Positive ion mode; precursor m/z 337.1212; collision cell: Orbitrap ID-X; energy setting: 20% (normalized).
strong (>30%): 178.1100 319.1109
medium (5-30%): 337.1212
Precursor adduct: [M+H]+. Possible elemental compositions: C15H22ClFO5 (-0.2 ppm), C13H24ClF3O2S (+0.5 ppm), C16H20N2O4S (-1.4 ppm), C9H23ClFN4O4P (+2.9 ppm), C15H23F2O2PS (+4.4 ppm); 42 CHNOPSFCl formulas within 5 ppm. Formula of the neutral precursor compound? C16H20N2O4S. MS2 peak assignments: 319.1109 C16H19N2O3S+, 178.1100 C10H14N2O+. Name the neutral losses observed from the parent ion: H2O (water) to 319.1109. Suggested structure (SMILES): O=S(=O)(c1ccccc1)N1CCN(CC(O)c2ccco2)CC1.
